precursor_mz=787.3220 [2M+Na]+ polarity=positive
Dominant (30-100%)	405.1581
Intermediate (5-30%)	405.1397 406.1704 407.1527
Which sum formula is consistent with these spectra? C17H26N4O4S. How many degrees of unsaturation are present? 7. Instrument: Bruker timsTOF Pro 2. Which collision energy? 20 eV. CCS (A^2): 256.3.
